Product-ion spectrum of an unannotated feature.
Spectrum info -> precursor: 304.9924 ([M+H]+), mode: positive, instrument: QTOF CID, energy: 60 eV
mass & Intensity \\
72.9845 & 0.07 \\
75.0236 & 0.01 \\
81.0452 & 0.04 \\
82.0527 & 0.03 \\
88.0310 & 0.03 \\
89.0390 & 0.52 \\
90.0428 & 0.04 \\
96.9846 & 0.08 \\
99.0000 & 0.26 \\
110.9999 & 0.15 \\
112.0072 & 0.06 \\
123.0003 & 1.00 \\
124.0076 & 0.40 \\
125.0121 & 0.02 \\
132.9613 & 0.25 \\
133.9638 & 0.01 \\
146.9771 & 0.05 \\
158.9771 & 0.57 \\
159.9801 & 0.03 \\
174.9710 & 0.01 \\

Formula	C11H10Cl2N2O2S
Smiles	Cc1c(Cl)ccc(S(=O)(=O)n2ccnc2C)c1Cl
Name	1-(2,4-dichloro-3-methylbenzenesulfonyl)-2-methyl-1H-imidazole
